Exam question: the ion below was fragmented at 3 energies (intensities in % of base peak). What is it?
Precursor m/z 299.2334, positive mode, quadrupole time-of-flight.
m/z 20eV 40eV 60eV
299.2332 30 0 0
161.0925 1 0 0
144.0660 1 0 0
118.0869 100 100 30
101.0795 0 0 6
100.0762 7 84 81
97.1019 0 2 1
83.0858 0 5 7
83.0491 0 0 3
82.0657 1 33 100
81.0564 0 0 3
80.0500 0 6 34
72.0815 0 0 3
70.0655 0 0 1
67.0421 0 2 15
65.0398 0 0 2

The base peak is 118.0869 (C5H12NO2+) when the collision energy is low and 82.0657 (C5H8N+) when it is high.
- Identify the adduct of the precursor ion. [M+H]+
- Give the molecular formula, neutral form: C16H30N2O3
- Deduced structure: C1(NC(=O)N2CC(O)CC2CO)CCCC(C(C)C)CC1
